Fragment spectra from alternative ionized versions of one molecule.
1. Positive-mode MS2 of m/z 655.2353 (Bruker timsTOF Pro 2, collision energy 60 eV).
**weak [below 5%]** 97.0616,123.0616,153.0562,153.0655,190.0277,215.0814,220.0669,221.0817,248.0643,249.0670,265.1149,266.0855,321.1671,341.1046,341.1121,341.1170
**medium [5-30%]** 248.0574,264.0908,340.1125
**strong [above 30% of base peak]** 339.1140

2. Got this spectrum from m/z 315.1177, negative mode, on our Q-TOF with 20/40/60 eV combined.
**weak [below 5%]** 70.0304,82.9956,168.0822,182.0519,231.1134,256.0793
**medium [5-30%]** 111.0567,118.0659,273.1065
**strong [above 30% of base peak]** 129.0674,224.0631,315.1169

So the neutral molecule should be 316.1230 from 655.2353 as [2M+Na]+, 316.1250 from 315.1177 as [M-H]-.
1. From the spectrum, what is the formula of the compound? C17H20N2O2S
2. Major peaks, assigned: from the [2M+Na]+ precursor, 339.1140 C17H20N2NaO2S+
3. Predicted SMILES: CC(=O)NCCC(=O)NC(Cc1ccccc1)c1cccs1
4. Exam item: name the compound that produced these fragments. 3-acetamido-N-[2-phenyl-1-(thiophen-2-yl)ethyl]propanamide
